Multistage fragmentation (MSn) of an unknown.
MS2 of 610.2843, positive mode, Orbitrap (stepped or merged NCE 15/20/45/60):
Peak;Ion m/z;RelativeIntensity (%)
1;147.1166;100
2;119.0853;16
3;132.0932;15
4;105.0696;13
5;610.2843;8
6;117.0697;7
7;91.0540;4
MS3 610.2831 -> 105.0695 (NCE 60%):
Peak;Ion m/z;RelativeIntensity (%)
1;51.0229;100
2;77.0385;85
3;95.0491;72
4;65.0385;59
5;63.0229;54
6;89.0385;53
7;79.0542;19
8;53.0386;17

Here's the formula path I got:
C35H40N5O3S+ -(C27H31N5O3S)-> C8H9+
{"adduct": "[M+H]+", "formula": "C35H39N5O3S", "smiles": "CCn1c(CCCc2ccc(-c3ccc(NS(=O)(=O)c4ccccc4)cn3)cc2)nn(Cc2ccc(C(C)(C)C)cc2)c1=O"}
